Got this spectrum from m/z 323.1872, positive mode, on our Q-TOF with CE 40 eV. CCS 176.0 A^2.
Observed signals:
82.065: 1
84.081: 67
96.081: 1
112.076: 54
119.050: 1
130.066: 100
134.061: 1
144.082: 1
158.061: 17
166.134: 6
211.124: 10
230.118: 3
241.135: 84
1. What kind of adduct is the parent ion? [M+H]+
2. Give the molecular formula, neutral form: C19H22N4O
3. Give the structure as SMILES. c1ccc2[nH]cc(CC(=O)N3CCCC3Cn3cc(C)cn3)c2c1
4. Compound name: 2-(1H-indol-3-yl)-1-{2-[(4-methyl-1H-pyrazol-1-yl)methyl]pyrrolidin-1-yl}ethan-1-one
